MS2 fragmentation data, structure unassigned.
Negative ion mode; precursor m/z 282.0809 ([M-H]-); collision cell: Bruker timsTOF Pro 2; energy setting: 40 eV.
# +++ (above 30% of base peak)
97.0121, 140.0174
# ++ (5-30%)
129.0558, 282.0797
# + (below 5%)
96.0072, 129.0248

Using [M-H]-, the arithmetic 282.0809 + 1.0073 gives 283.0882 Da for M.
formula_candidates=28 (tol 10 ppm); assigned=C13H17NO4S; error=+1.2 ppm; rdbe=6
Explained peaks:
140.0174 C6H6NOS-, loss of C7H10O3
129.0558 C6H9O3-, loss of C7H7NOS
97.0121 C5H5S-, loss of C8H11NO4
96.0072 C4H2NO2-, loss of C9H14O2S
Formula C13H17NO4S - structure C(=O)(O)C1(CNC(=O)c2ccc(C)s2)CCOCC1.
